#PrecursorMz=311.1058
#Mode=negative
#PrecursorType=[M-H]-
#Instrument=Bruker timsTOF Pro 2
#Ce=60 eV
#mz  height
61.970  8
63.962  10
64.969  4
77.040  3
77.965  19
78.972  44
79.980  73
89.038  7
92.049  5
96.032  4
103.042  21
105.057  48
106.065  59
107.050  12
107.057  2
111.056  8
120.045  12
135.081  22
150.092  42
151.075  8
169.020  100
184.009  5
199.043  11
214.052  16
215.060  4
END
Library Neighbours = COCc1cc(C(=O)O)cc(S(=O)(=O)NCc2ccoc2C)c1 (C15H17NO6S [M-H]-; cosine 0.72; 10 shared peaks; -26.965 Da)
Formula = C14H20N2O4S
Smiles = CCOCc1cccc(S(=O)(=O)NC2CC(=O)N(C)C2)c1
